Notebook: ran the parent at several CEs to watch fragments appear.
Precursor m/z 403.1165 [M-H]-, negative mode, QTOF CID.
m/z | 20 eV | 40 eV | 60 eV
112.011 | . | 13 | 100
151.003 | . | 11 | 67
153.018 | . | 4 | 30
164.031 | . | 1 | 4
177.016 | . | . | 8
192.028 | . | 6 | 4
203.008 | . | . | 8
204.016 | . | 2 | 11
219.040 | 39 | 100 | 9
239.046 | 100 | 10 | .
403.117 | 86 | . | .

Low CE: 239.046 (C11H9F2N2S-) most intense. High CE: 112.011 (C4H4N2S-) most intense.
fragments: 239.046 C11H9F2N2S-, 219.040 C11H8FN2S-, 112.011 C4H4N2S-
formula: C18H18F2N6OS
smiles: Cc1nc(NC(=O)NCc2nnc3n2CCC3)sc1Cc1ccc(F)cc1F
